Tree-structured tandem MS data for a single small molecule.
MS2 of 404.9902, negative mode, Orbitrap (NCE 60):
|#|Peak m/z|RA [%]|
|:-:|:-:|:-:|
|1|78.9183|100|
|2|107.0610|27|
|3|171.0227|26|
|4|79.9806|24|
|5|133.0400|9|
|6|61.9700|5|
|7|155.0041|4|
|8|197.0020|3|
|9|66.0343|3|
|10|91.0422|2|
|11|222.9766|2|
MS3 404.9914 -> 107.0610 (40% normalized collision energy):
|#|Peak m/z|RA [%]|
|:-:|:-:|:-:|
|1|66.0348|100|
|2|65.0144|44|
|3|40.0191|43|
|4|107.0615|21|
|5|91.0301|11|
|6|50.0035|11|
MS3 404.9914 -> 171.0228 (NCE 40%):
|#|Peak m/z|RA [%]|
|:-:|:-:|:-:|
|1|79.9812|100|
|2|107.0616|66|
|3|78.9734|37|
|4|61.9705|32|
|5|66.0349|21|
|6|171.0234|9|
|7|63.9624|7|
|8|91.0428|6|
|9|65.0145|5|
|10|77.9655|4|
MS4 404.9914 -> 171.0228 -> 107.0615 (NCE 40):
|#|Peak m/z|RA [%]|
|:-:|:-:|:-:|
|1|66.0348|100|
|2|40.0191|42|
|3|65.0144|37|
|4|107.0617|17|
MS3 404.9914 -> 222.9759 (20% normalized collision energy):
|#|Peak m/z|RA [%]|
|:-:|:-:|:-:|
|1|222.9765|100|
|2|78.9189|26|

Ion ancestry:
C17H14BrN2O3S- -(C11H7BrO)-> C6H7N2O2S-
C17H14BrN2O3S- -(C7H6N2O2S)-> C10H8BrO-
ADDUCT: [M-H]-
FORMULA: C17H15BrN2O3S
SMILES: NS(=O)(=O)c1cccc(NC(=O)C2C3Cc4c(Br)cccc4C32)c1
